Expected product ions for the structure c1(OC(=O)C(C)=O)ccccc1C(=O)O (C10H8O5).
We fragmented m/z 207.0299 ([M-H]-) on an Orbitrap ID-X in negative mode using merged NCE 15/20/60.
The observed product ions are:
{"MZ": [87.0083, 137.0241, 93.0341, 207.0294], "rel_int": [100, 68, 30, 2], "ann": ["C3H3O3-", "C7H5O3-", "C6H5O-", "C10H7O5-"]}
